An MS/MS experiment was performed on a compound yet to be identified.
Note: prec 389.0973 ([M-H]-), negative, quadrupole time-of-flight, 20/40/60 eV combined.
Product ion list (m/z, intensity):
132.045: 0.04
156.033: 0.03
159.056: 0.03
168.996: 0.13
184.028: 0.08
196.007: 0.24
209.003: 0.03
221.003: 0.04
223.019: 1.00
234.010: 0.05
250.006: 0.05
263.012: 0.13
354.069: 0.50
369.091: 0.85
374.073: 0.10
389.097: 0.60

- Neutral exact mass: 390.1050
- Report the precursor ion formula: C19H18FN2O4S-
- What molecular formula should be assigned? C19H19FN2O4S
- Which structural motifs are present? methoxy; benzene ring
- Connectivity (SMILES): COc1cc(Cc2noc(C(F)Cc3ccccc3)n2)ccc1S(C)(=O)=O
- Putative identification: 5-(1-fluoro-2-phenylethyl)-3-[(4-methanesulfonyl-3-methoxyphenyl)methyl]-1,2,4-oxadiazole
